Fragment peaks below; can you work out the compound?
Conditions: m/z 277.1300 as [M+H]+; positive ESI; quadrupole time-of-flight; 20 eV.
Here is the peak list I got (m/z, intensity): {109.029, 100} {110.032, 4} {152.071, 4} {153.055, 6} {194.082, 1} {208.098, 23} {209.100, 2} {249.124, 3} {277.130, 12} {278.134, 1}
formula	C13H16N4O3
name	4-(4-methylfuran-3-carbonyl)-2-[(1H-1,2,3-triazol-1-yl)methyl]morpholine
smiles	Cc1cocc1C(=O)N1CCOC(Cn2ccnn2)C1
